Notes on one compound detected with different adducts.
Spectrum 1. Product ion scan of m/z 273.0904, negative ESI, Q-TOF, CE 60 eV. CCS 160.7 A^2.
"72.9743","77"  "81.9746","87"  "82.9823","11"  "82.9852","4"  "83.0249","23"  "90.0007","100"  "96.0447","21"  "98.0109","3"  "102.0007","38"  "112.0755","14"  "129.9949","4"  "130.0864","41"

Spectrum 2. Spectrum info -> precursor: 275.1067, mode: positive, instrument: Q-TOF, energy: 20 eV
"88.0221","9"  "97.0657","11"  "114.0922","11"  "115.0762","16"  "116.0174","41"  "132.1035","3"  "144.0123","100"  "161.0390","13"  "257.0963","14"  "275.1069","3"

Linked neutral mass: 274.0977 from 273.0904 as [M-H]-; 274.0994 from 275.1067 as [M+H]+
Based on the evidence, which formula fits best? C11H18N2O4S
Annotate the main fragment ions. from the [M-H]- precursor, 130.0864 C6H12NO2-; 102.0007 C3H4NOS-; 90.0007 C2H4NOS-; 81.9746 C3NS-; 72.9743 C2HOS-
Structure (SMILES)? CC(C)(CCC(=O)O)NC(=O)CN1CSCC1=O
